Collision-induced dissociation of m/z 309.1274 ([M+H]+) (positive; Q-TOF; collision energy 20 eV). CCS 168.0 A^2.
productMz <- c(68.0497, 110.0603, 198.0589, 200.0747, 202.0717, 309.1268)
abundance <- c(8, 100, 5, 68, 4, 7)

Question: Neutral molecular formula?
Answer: C15H20N2O3S
Question: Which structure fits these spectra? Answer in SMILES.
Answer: Cc1noc(C)c1CN(C)CCS(=O)(=O)c1ccccc1
